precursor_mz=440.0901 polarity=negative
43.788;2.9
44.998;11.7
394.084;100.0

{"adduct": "[M+HCOO]-", "formula": "C18H16F3N3O2S", "fragments": "394.084 C18H15F3N3O2S-", "smiles": "CN(CC(=O)NCc1ccc(OC(F)(F)F)cc1)c1nc2ccccc2s1", "instrument": "Orbitrap ID-X", "collision_energy": "NCE 15"}
